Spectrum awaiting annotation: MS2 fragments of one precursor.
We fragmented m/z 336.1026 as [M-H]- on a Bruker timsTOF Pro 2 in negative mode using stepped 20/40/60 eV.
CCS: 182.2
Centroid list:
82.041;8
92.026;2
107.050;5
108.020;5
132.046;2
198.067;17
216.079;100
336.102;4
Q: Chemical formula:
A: C15H19N3O4S
Q: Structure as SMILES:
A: CCS(=O)(=O)CCn1ccc(NC(=O)c2ccc(C)cc2O)n1
Q: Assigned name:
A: N-{1-[2-(ethanesulfonyl)ethyl]-1H-pyrazol-3-yl}-2-hydroxy-4-methylbenzamide
